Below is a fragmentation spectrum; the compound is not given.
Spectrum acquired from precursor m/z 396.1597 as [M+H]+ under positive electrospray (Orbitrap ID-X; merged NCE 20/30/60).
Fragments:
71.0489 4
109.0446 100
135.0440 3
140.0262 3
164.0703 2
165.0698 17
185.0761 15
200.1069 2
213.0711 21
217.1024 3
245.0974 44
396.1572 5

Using [M+H]+, the arithmetic 396.1597 - 1.0073 gives 395.1524 Da for M.
Elemental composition C23H22FNO4 (-2.2 ppm, RDBE 13), picked from 55 formulas within 5 ppm.
Observed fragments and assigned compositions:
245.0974 C15H14FO2+, loss of C8H9NO2
217.1024 C14H14FO+, loss of C9H9NO3
213.0711 C14H10FO+, loss of C9H13NO3
185.0761 C13H10F+, loss of C10H13NO4
165.0698 C13H9+, loss of C10H14FNO4
135.0440 C8H7O2+, loss of C15H16FNO2
109.0446 C7H6F+, loss of C16H17NO4; fluorobenzyl
Substructures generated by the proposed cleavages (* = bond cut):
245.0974 *Cc1cccc(OC)c1OCc1ccccc1F
217.1024 *Cc1cccc(*)c1OCc1ccccc1F
213.0711 *Cc1cccc(*)c1OCc1ccccc1F
135.0440 *Cc1ccc(C(=O)O)cc1
Match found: C23H22FNO4 / c1(OCc2ccccc2F)c(CNCc2ccc(C(=O)O)cc2)cccc1OC
